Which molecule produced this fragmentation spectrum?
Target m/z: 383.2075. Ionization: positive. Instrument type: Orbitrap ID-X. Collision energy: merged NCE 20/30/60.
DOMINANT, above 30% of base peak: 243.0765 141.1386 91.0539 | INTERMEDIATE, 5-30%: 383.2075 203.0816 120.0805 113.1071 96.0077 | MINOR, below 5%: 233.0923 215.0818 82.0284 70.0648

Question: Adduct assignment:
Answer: [M+H]+
Question: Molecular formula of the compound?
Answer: C21H26N4O3
Question: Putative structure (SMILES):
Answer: O=C(Cn1c(=O)ccn(Cc2ccccc2)c1=O)N1CCC(N2CCCC2)C1
